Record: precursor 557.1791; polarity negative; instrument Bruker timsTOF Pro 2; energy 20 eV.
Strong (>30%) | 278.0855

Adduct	[2M-H]-
Formula	C14H17NO3S
Precursor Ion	C28H33N2O6S2-
